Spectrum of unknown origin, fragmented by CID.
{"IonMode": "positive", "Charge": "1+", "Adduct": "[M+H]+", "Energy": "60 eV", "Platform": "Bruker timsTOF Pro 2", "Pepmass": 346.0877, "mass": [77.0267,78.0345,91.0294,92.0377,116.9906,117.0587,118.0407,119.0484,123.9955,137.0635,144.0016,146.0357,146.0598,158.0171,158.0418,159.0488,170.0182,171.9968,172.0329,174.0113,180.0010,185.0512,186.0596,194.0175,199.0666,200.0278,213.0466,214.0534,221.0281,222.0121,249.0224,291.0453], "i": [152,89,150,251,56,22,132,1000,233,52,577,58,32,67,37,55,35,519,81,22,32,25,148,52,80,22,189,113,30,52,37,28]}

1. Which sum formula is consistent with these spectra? C16H13ClFN5O
2. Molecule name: N-(4-chloro-2-fluorophenyl)-N-ethyl-2-(1H-1,2,4-triazol-1-yl)pyridine-4-carboxamide
3. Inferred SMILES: Fc1cc(Cl)ccc1N(CC)C(=O)c1ccnc(-n2cncn2)c1
